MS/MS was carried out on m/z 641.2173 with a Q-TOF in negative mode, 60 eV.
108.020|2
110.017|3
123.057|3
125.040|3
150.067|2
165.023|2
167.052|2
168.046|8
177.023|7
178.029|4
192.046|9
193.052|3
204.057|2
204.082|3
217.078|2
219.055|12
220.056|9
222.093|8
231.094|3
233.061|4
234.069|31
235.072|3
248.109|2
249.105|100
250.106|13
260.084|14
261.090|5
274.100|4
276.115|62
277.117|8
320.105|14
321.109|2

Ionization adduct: [2M-H]-
What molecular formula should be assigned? C15H16FN3O4
Looking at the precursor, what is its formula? C30H31F2N6O8-
Top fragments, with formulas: 320.105 C15H15FN3O4-, 276.115 C14H15FN3O2-, 260.084 C13H11FN3O2-
Any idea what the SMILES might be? COc1cc(C(=O)Nc2cnn(C(C)(C)C(=O)O)c2)ccc1F
